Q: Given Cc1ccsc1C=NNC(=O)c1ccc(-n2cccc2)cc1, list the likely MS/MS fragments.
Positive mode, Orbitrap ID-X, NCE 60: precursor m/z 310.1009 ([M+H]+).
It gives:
Mass | INTENSITY
53.038 | 2
80.049 | 63
97.010 | 12
115.054 | 50
117.070 | 2
118.065 | 3
124.021 | 10
141.057 | 6
142.065 | 100
144.081 | 10
146.060 | 3
160.076 | 8
168.068 | 2
169.076 | 2
170.060 | 61
185.071 | 4
